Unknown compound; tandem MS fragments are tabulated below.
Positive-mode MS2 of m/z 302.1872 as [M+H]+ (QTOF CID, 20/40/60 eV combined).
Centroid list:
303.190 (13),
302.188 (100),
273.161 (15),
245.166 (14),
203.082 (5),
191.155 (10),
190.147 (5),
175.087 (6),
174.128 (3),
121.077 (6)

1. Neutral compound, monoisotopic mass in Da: 301.1790
2. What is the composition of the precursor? C17H24N3O2+
3. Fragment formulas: 273.161 C16H21N2O2+, 245.166 C15H21N2O+, 191.155 C12H19N2+, 175.087 C10H11N2O+, 121.077 C7H9N2+
4. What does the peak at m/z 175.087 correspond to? C10H11N2O+
5. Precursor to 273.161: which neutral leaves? CH3N
6. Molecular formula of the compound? C17H23N3O2
7. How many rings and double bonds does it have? 8
8. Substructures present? amide, lactam, aniline nitrogen, benzene ring
9. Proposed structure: O=C1CC(C(=O)Nc2cccc(N3CCCCCC3)c2)CN1
